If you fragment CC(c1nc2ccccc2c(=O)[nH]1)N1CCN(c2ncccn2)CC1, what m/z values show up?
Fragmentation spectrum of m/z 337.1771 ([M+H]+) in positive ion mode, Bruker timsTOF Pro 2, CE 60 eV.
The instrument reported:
78.034, 6; 79.029, 19 = C4H3N2+; 80.050, 5; 95.061, 6; 96.056, 6 = C4H6N3+; 105.045, 2 = C6H5N2+; 106.040, 7 = C5H4N3+; 119.060, 3 = C7H7N2+; 120.056, 5 = C6H6N3+; 121.077, 3 = C7H9N2+; 122.072, 50 = C6H8N3+; 131.061, 4 = C8H7N2+; 133.064, 15; 146.072, 2 = C8H8N3+; 148.087, 100 = C8H10N3+; 162.090, 4
